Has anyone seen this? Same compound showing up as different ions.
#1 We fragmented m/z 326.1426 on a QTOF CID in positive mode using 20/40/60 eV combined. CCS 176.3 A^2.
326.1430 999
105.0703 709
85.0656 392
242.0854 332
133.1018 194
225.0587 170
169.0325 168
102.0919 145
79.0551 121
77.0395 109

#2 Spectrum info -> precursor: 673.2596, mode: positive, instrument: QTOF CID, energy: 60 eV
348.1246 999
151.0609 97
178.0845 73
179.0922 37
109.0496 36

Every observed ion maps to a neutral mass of 325.1353 from 326.1426 as [M+H]+; 325.1352 from 673.2596 as [2M+Na]+.
{"formula": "C16H23NO4S", "fragments": "from the [2M+Na]+ precursor, 348.1246 C16H23NNaO4S+; 178.0845 C8H13NNaO2+", "smiles": "Cc1ccc(S(=O)(=O)C(C)C(=O)NCC2CCCO2)cc1C", "name": "2-(3,4-dimethylbenzenesulfonyl)-N-[(oxolan-2-yl)methyl]propanamide"}
